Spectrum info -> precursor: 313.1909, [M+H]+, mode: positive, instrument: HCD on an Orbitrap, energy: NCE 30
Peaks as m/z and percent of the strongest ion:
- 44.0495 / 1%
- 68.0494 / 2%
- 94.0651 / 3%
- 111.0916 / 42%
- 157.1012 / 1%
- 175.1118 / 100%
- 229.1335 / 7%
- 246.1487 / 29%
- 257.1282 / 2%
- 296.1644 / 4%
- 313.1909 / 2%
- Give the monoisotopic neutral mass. 312.1838
- Give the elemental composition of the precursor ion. C19H25N2O2+
- Base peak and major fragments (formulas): 246.1487 C15H20NO2+; 175.1118 C12H15O+; 111.0916 C6H11N2+
- Which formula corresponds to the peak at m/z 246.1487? C15H20NO2+
- What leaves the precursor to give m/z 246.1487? C4H5N
- Which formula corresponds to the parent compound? C19H24N2O2
- How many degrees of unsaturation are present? 9
- What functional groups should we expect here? amide, benzene ring
- Best-matching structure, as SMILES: CC1(C)CCc2cc(CC(=O)NCCn3cccc3)ccc2O1
